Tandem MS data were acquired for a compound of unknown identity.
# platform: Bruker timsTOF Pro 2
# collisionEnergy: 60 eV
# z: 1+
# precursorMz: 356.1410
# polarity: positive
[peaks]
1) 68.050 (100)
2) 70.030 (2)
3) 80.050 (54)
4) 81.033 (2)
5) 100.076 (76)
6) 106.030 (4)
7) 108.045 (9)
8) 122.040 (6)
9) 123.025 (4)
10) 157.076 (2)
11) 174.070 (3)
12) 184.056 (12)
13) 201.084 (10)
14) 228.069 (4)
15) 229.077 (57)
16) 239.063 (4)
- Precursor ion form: [M+H]+
- Monoisotopic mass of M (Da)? 355.1332
- Give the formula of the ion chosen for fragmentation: C19H19FN3O3+
- Assigned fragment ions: 239.063 C14H8FN2O+; 229.077 C13H10FN2O+; 201.084 C12H10FN2+; 184.056 C12H7FN+; 108.045 C6H6NO+; 100.076 C5H10NO+; 80.050 C5H6N+; 68.050 C4H6N+
- Peak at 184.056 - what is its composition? C12H7FN+
- Which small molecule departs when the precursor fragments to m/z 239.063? C5H11NO2
- Empirical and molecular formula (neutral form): C19H18FN3O3
- Index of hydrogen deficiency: 12
- Structural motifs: amide, methoxy, secondary amine, benzene ring, pyrrolidine, aryl fluoride
- 2D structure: COC1CNC(C(=O)Nc2ccc3nc(-c4ccc(F)cc4)oc3c2)C1
